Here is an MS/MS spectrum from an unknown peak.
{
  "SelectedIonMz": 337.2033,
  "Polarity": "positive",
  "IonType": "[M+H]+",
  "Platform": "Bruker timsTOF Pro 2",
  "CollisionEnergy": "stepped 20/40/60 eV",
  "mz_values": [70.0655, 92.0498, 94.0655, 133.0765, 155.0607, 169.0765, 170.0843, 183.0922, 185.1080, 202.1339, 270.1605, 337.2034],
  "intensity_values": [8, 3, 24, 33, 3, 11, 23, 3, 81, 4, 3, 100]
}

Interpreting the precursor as [M+H]+ gives M = 337.2033 - 1.0073, i.e. 336.1960 Da.
Of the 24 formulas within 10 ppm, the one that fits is C20H24N4O (+3.0 ppm, RDBE 11).
Main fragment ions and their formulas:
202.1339 C12H16N3+, loss of C8H9NO
185.1080 C12H13N2+, loss of C8H12N2O
170.0843 C11H10N2+, loss of C9H15N2O
169.0765 C11H9N2+, loss of C9H16N2O
133.0765 C8H9N2+, loss of C12H16N2O
94.0655 C6H8N+, loss of C14H17N3O
70.0655 C4H8N+, loss of C16H17N3O; pyrrolinium (proline/pyrrolidine immonium)
Which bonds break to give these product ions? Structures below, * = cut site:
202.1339 *N1CCCC1c1nc2ccccc2n1C
185.1080 *CCCC(*)c1nc2ccccc2n1C
170.0843 *CCC(*)c1nc2ccccc2n1C
169.0765 *CCC(*)c1nc2ccccc2n1C
These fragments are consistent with 1-[2-(1-methyl-1H-1,3-benzodiazol-2-yl)pyrrolidin-1-yl]-3-(1H-pyrrol-1-yl)butan-1-one, C20H24N4O (CC(CC(=O)N1CCCC1c1nc2ccccc2n1C)n1cccc1).
